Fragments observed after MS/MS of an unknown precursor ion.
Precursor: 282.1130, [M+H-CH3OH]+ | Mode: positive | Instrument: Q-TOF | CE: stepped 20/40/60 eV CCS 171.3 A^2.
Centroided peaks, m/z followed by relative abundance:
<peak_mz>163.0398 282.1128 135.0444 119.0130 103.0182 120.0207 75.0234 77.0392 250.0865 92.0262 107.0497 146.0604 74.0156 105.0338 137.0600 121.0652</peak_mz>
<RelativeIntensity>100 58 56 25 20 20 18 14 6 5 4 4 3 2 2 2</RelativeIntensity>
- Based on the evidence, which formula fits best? C18H19NO4
- Elucidated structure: O(C)C(C)c1cccc(NC(=O)c2cccc(C(=O)OC)c2)c1
